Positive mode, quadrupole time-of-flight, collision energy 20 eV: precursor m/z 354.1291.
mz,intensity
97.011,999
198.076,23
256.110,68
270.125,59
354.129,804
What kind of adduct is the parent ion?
[M+H]+
Predicted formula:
C16H20FN3O3S
Substructures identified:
amide; methoxy; tertiary amine; pyrrolidine; thiophene
Report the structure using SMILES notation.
COc1cc(C(=O)N(C)CC2CC(F)CN2Cc2cccs2)on1
